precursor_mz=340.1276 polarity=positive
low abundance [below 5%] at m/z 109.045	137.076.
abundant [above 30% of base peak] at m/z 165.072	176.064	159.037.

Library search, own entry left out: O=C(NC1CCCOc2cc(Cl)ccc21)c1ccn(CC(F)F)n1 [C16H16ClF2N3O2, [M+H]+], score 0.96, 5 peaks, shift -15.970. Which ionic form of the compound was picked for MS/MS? [M+H]+. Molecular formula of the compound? C16H16F3N3O2. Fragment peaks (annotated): 165.072 C10H10FO+; 159.037 C6H5F2N2O+. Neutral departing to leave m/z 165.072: C6H7F2N3O. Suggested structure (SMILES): O=C(NC1CCCOc2cc(F)ccc21)c1ccn(CC(F)F)n1. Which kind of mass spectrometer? Bruker timsTOF Pro 2. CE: 20 eV. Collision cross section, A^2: 176.9.
